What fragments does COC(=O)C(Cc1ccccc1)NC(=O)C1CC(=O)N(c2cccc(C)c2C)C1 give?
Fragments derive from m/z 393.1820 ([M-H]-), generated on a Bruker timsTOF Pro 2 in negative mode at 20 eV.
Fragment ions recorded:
98.025	22
214.088	26
228.067	107
260.093	999
302.128	28
361.157	367
393.184	241
Collision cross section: 202.6
